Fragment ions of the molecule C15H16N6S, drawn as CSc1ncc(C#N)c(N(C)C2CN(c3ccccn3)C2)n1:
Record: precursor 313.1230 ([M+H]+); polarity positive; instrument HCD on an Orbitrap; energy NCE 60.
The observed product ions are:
ABUNDANT (> 30 %): 133.076 [C8H9N2+] | LESS ABUNDANT (5–30 %): 96.044 / 134.060 / 132.068 [C8H8N2+] / 116.049 [C8H6N+] / 106.065 [C7H8N+] / 78.033 [C5H4N+] / 118.052 [C7H6N2+] / 110.060 | LOW ABUNDANCE (≤ 5 %): 131.060 [C8H7N2+] / 107.060 [C6H7N2+] / 219.070 [C10H11N4S+] / 87.026 / 117.057 [C8H7N+] / 194.062 [C8H10N4S+] / 92.049 [C6H6N+]
